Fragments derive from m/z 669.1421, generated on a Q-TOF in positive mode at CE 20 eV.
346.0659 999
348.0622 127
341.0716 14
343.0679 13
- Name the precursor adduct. [2M+Na]+
- Neutral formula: C14H17N3O2S2
- Formula, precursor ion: C28H34N6NaO4S4+
